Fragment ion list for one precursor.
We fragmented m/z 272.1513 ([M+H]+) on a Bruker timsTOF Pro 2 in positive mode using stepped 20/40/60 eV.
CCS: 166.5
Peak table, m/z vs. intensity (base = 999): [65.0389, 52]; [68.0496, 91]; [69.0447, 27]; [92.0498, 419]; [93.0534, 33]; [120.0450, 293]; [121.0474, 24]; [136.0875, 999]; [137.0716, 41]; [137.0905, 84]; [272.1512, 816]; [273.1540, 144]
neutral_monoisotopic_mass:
271.1433
Parent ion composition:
C14H18N5O+
Peak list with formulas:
137.0716 C7H9N2O+; 136.0875 C7H10N3+; 120.0450 C7H6NO+; 92.0498 C6H6N+; 68.0496 C4H6N+
Determine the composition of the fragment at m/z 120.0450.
C7H6NO+
Precursor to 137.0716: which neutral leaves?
C7H9N3
Give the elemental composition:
C14H17N5O
Number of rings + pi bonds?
9
Present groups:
amide, pyridine
Best-matching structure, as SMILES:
Cc1cncc(C(=O)NC2CCCn3nc(C)nc32)c1
Substance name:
5-methyl-N-{2-methyl-5H,6H,7H,8H-[1,2,4]triazolo[1,5-a]pyridin-8-yl}pyridine-3-carboxamide
